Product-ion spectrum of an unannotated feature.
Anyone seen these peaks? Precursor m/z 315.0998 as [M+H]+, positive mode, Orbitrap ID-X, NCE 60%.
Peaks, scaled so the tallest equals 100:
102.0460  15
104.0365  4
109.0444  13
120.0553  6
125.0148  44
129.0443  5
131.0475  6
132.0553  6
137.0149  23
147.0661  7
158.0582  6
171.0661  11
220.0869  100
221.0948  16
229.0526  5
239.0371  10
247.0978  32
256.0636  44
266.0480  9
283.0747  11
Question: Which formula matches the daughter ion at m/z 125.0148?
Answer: C7H6Cl+
Question: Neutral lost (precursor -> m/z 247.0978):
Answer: CH5ClO
Question: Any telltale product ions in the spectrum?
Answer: 125.0148 = chlorobenzyl
Question: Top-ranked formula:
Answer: C16H15ClN4O
Question: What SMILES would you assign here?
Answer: COC(CNc1ncnc2ncccc12)c1ccccc1Cl
Question: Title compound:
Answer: N-[2-(2-Chlorophenyl)-2-methoxyethyl]pyrido[2,3-d]pyrimidin-4-amine
